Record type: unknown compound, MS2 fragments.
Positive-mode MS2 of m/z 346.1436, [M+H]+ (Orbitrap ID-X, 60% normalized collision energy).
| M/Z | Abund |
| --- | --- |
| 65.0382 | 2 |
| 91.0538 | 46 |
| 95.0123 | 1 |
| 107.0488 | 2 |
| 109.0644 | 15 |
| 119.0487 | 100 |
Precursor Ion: C22H20NO3+
Fragments: 119.0487 C8H7O+, 109.0644 C7H9O+, 91.0538 C7H7+
Formula: C22H19NO3
Rdbe: 14
Smiles: Cc1ccccc1C(=O)Nc1ccc(OC(=O)c2ccccc2C)cc1
